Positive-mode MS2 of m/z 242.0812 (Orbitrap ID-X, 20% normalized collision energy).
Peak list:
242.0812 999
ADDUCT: [M+H]+
NEUTRAL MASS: 241.0739
FORMULA: C14H11NO3
